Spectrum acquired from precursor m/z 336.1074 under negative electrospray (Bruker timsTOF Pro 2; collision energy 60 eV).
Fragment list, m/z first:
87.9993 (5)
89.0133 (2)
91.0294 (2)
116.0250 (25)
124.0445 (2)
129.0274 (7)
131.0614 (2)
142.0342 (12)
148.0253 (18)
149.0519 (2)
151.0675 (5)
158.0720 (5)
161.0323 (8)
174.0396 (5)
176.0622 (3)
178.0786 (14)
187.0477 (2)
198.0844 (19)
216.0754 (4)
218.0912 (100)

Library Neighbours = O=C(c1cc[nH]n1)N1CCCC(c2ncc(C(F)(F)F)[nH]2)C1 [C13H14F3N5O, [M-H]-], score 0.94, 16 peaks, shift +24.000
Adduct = [M-H]-
Neutral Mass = 337.1150
Candidate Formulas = C15H14F3N5O (-1.1 ppm), C9H22ClF2N5O2S (-1.2 ppm), C12H23N3O4S2 (+5.0 ppm), C9H19ClF3N5O3 (+5.4 ppm); 58 CHNOPSFCl formulas within 10 ppm
Formula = C15H14F3N5O
Fragments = 218.0912 C9H11F3N3-, 198.0844 C9H10F2N3-, 178.0786 C9H9FN3-, 161.0323 C6H4F3N2-, 116.0250 C6H2N3-
Smiles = N#Cc1c[nH]c(C(=O)N2CCCC(c3ncc(C(F)(F)F)[nH]3)C2)c1
